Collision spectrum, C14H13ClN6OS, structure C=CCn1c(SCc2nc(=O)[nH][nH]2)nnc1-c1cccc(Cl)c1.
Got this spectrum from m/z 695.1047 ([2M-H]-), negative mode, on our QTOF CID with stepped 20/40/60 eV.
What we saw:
#MZ | rel. int. | label
96.0201 | 7 | C3H2N3O-
180.9753 | 3 | 
208.9826 | 19 | 
250.0215 | 100 | C11H9ClN3S-
CCS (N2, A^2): 243.4
